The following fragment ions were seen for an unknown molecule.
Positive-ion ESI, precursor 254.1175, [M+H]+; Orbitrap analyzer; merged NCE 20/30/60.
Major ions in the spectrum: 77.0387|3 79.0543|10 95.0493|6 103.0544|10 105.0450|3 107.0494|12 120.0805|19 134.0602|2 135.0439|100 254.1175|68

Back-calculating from [M+H]+, 254.1175 - 1.0073 yields a neutral mass of 253.1102 Da.
Of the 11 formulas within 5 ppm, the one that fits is C16H15NO2 (-0.2 ppm, RDBE 10).
What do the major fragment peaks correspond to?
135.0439 C8H7O2+, loss of C8H9N
120.0805 C8H10N+, loss of C8H6O2
107.0494 C7H7O+, loss of C9H9NO
103.0544 C8H7+, loss of C8H9NO2
95.0493 C6H7O+, loss of C10H9NO
79.0543 C6H7+, loss of C10H9NO2
Fragment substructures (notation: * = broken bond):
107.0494 *c1ccc(C)cc1O
103.0544 *CC(*)c1ccccc1
95.0493 *c1ccc(*)c(O)c1
79.0543 *c1ccccc1
Matched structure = 2-[(4S)-4,5-Dihydro-4-phenyl-2-oxazolyl]-5-methylphenol, C16H15NO2, Cc1ccc(C2=NC(c3ccccc3)CO2)c(O)c1
